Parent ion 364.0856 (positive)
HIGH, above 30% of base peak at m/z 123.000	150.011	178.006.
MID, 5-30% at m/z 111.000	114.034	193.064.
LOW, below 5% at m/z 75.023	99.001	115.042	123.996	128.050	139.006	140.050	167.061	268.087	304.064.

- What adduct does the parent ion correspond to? [M+H]+
- Possible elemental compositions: C20H14ClN3O2 (+2.4 ppm), C12H18ClF4N3OS (-3.3 ppm), C14H22Cl2F3NS (-5.2 ppm), C12H11FN9O2P (+7.1 ppm), C13H19ClN3O5P (+8.9 ppm); 115 CHNOPSFCl formulas within 10 ppm
- Which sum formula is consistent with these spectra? C20H14ClN3O2
- Formula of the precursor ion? C20H15ClN3O2+
- Product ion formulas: 178.006 C9H5ClNO+; 150.011 C8H5ClN+; 140.050 C10H6N+; 128.050 C9H6N+; 111.000 C6H4Cl+
- Elucidated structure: Cc1onc(-c2ccccc2Cl)c1C(=O)Nc1cccc2cccnc12
- Record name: 3-(2-chlorophenyl)-5-methyl-N-(quinolin-8-yl)-1,2-oxazole-4-carboxamide
- Which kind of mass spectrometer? Bruker timsTOF Pro 2
- Which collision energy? 60 eV
- Collision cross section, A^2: 179.0
